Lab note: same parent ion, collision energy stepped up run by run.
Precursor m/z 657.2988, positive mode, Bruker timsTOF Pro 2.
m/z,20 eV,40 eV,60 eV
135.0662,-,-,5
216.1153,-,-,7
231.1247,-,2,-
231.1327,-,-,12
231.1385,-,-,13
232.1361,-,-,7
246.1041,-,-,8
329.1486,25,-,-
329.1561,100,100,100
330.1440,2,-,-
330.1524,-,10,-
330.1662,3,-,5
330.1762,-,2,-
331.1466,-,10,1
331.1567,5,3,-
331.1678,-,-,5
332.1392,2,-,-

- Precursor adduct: [2M+H]+
- Which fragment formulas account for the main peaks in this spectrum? 231.1327 C11H15N6+
- State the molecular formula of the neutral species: C16H20N6S
- Enter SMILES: Cc1nnc2ccc(N3CCN(CCc4cccs4)CC3)nn12
- Compound: 1-{3-methyl-[1,2,4]triazolo[4,3-b]pyridazin-6-yl}-4-[2-(thiophen-2-yl)ethyl]piperazine
